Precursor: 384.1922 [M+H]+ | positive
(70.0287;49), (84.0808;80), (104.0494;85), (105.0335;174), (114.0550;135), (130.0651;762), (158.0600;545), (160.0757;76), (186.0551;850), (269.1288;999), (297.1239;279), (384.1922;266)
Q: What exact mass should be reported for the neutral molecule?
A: 383.1845
Q: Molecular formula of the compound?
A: C21H25N3O4
Q: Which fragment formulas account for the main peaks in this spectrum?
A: 297.1239 C17H17N2O3+; 269.1288 C16H17N2O2+; 186.0551 C11H8NO2+; 158.0600 C10H8NO+; 130.0651 C9H8N+; 114.0550 C5H8NO2+; 105.0335 C7H5O+; 104.0494 C7H6N+
Q: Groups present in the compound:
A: amide, benzene ring, piperidine, morpholine
Q: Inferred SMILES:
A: O=C(c1oc(-c2ccccc2)nc1C)N1CCCCC1C(=O)N1CCOCC1
Q: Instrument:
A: Orbitrap ID-X
Q: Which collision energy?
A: NCE 20/30/60 merged
